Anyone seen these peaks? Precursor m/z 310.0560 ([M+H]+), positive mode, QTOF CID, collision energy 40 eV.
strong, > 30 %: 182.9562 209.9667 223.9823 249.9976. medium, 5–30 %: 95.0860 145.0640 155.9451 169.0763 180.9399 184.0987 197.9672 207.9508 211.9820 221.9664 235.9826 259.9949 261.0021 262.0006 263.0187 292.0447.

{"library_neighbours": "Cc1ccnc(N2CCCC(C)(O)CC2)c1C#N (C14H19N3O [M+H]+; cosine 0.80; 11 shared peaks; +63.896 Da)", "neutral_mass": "309.0477", "formula": "C13H16BrN3O", "fragments": "249.9976 C10H9BrN3+; 235.9826 C9H7BrN3+; 223.9823 C8H7BrN3+; 209.9667 C7H5BrN3+; 197.9672 C6H5BrN3+; 182.9562 C6H4BrN2+; 180.9399 C6H2BrN2+; 155.9451 C5H3BrN+", "smiles": "CC1CC(CO)CN(c2ncc(Br)cc2C#N)C1", "name": "5-bromo-2-[3-(hydroxymethyl)-5-methylpiperidin-1-yl]pyridine-3-carbonitrile"}
